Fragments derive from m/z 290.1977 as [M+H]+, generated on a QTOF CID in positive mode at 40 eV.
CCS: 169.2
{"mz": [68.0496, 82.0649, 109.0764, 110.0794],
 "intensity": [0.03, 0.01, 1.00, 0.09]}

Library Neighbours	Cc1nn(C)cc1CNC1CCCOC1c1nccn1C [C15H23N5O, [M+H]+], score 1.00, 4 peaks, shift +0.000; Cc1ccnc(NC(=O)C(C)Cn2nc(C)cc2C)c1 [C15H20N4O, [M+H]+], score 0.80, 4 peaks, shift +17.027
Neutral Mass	289.1903
Formula	C15H23N5O
Fragments	109.0764 C6H9N2+
Rdbe	7
Smiles	Cc1nnc(C2CCCN(Cc3cn(C)nc3C)C2C)o1
